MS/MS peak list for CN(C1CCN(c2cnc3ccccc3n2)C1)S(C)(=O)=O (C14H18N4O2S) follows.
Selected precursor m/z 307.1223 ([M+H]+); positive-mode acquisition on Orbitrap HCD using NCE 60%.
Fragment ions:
Minor [up to 5%]: [171.092 119.060]
Intermediate [5 to 30%]: [158.071 147.055 170.071 130.053 129.045 181.076 183.079 169.076 172.087 196.087 184.087 144.068 68.049 84.081]
Dominant [over 30%]: [70.065 159.079 198.103 131.060]
